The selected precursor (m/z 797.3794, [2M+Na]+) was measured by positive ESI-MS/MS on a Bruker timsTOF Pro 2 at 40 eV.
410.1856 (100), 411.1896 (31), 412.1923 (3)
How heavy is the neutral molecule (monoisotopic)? 387.1947
Empirical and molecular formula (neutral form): C24H25N3O2
Any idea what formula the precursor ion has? C48H50N6NaO4+
